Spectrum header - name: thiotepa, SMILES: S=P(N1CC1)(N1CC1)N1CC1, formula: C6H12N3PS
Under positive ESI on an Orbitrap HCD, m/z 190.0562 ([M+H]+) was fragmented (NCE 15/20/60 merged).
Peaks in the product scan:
strong (>30%): 62.9449 147.0137 [C4H8N2PS+]
medium (5-30%): 42.0337 [C2H4N+] 56.0492 59.9994 103.9714 [C2H3NPS+] 190.0561 [C6H13N3PS+]
